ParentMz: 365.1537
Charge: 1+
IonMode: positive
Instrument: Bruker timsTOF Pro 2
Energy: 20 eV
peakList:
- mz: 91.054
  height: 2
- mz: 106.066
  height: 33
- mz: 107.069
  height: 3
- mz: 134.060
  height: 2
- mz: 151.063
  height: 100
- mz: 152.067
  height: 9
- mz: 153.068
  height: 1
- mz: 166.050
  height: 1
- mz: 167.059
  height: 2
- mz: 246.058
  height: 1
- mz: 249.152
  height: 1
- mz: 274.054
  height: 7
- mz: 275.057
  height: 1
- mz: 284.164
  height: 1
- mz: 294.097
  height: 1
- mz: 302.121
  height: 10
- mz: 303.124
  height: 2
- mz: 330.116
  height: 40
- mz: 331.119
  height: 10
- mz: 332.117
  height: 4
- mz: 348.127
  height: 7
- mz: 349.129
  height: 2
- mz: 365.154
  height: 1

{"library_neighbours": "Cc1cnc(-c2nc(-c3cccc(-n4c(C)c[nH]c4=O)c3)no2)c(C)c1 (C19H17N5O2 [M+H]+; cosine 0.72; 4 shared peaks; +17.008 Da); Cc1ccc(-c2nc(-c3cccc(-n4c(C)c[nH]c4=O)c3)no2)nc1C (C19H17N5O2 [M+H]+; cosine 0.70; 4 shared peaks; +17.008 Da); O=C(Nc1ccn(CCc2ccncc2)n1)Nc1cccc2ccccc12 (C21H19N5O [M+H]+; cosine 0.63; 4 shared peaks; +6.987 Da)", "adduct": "[M+NH4]+", "formula": "C18H21NO4S", "groups": "carboxylic acid; aniline nitrogen; sulfonamide; benzene ring", "smiles": "CC(C)(C)c1ccccc1S(=O)(=O)Nc1cccc(CC(=O)O)c1"}
